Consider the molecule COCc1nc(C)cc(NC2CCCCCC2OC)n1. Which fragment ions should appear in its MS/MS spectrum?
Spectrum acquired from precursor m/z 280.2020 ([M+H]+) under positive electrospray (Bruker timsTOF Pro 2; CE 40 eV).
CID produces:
248.1763: 67 C14H22N3O+ / 216.1501: 43 C13H18N3+ / 175.1226: 33 C11H15N2+ / 154.0982: 85 C7H12N3O+ / 135.1045: 34 / 134.0905: 27 / 124.0876: 15 C6H10N3+ / 122.0717: 100 C6H8N3+ / 95.0857: 70 C7H11+ / 93.0701: 21 C7H9+ / 67.0544: 22 C5H7+
CCS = 172.0
